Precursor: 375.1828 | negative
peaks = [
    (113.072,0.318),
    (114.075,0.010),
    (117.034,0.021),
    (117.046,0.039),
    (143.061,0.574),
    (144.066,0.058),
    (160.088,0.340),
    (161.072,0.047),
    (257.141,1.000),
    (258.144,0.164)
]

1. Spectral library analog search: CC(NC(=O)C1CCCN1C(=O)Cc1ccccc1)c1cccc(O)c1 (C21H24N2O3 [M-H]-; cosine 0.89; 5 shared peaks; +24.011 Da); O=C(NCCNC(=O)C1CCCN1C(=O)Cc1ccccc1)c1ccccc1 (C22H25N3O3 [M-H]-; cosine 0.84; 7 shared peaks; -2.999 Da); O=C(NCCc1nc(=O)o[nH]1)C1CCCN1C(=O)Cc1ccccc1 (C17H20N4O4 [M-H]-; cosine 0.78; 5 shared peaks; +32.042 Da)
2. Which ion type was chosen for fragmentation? [M-H]-
3. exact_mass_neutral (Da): 376.1899
4. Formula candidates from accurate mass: C22H24N4O2 (+0.4 ppm), C15H29N4O5P (+6.7 ppm), C10H21F5N10 (+8.0 ppm); 68 CHNOPSFCl formulas within 10 ppm
5. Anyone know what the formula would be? C22H24N4O2
6. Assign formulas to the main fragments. 257.141 C14H17N4O-; 161.072 C9H9N2O-; 160.088 C9H10N3-; 143.061 C9H7N2-; 117.046 C7H5N2-; 113.072 C5H9N2O-
7. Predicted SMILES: C(=O)(Cc1ccccc1)N1CCCC1C(=O)NC(C)c1nc2ccccc2[nH]1
8. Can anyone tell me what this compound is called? N-[1-(1H-1,3-benzodiazol-2-yl)ethyl]-1-(2-phenylacetyl)pyrrolidine-2-carboxamide
9. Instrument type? Bruker timsTOF Pro 2
10. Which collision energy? 40 eV
11. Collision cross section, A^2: 194.6
